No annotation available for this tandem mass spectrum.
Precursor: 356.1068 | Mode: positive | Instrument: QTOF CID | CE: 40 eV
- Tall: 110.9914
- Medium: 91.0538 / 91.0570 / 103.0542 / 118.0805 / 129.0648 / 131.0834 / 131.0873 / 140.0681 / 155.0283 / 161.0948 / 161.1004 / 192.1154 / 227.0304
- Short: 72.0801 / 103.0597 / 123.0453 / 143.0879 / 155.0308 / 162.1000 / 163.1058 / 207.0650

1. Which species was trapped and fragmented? [M+H]+
2. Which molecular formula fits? C18H17N3O3S
3. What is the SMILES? O=C(Cn1nc(-c2cccs2)oc1=O)NC1(c2ccccc2)CCC1
4. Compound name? 2-[2-oxo-5-(thiophen-2-yl)-2,3-dihydro-1,3,4-oxadiazol-3-yl]-N-(1-phenylcyclobutyl)acetamide
